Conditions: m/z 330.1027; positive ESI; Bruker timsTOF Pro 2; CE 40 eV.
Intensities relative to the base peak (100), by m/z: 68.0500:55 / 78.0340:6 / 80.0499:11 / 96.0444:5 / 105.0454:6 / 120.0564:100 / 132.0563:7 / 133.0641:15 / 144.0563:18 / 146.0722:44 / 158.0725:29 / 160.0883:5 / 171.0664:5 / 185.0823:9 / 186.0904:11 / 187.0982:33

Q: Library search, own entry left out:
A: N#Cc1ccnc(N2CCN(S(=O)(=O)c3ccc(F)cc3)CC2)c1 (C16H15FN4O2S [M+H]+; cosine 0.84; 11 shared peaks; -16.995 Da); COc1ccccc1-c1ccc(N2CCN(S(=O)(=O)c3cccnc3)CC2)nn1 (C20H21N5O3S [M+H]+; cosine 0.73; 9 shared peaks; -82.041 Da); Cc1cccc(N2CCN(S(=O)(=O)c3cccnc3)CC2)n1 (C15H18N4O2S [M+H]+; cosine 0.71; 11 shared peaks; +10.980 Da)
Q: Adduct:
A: [M+H]+
Q: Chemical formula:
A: C15H15N5O2S
Q: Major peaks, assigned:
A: 187.0982 C10H11N4+, 185.0823 C10H9N4+, 158.0725 C9H8N3+, 146.0722 C8H8N3+, 144.0563 C8H6N3+, 120.0564 C6H6N3+, 80.0499 C5H6N+, 68.0500 C4H6N+
Q: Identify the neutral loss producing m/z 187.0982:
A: C5H5NO2S
Q: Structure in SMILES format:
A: N#Cc1cccnc1N1CCN(S(=O)(=O)c2cccnc2)CC1
Q: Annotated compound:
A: 2-[4-(pyridine-3-sulfonyl)piperazin-1-yl]pyridine-3-carbonitrile
